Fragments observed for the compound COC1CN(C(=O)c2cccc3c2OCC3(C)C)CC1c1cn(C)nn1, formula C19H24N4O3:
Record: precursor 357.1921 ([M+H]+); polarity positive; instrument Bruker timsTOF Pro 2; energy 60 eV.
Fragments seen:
| m/z | rel. int. |
|---|---|
| 77.038 | 7 |
| 91.054 | 12 |
| 105.034 | 21 |
| 117.070 | 3 |
| 119.086 | 3 |
| 131.049 | 2 |
| 132.057 | 5 |
| 133.029 | 100 |
| 147.044 | 8 |
| 175.076 | 36 |
Ion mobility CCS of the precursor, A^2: 187.7
